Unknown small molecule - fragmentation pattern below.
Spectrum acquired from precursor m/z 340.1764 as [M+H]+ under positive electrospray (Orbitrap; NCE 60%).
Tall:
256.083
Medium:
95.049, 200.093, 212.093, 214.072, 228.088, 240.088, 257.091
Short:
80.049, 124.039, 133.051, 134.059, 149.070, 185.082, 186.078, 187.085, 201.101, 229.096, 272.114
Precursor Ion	C18H22N5O2+
Formula	C18H21N5O2
Smiles	COc1ccc(Nc2ncnc3c2ncn3C)cc1OC1CCCC1
